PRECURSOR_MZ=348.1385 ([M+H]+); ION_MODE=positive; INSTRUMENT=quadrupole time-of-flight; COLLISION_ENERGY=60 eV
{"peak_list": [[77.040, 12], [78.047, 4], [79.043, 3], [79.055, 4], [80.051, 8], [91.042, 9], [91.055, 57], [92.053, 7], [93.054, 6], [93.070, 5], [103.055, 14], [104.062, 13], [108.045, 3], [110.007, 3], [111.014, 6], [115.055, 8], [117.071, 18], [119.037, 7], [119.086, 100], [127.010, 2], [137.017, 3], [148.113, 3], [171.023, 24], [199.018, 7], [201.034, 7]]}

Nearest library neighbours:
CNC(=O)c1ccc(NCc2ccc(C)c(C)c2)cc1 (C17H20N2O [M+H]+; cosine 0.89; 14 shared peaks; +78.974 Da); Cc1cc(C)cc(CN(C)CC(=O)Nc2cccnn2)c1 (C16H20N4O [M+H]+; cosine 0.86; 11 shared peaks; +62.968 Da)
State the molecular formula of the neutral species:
C17H21N3O3S
Key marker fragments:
91.055 = benzyl/tropylium; 77.040 = phenyl
Write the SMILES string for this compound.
Cc1cccc(CN(C)C(=O)c2cc(S(N)(=O)=O)cnc2C)c1C
